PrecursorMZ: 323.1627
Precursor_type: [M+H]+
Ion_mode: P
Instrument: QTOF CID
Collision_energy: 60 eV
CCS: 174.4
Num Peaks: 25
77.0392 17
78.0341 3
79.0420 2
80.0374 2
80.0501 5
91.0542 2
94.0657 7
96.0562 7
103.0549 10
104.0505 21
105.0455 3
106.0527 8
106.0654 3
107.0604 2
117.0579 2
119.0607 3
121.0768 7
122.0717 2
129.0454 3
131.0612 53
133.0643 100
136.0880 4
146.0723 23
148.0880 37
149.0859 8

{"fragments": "148.0880 C8H10N3+, 146.0723 C8H8N3+, 131.0612 C8H7N2+, 104.0505 C7H6N+, 77.0392 C6H5+", "formula": "C17H18N6O", "rdbe": "12", "groups": "amide; benzene ring; pyrrolidine; pyrazole", "smiles": "Nc1ccc(C2CCCN2C(=O)Cn2ncc3ccccc32)nn1"}
